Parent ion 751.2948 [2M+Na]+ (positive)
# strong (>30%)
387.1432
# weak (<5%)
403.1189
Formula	C20H20N4O3
Instrument	Bruker timsTOF Pro 2
Collision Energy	20 eV
Ccs	268.9
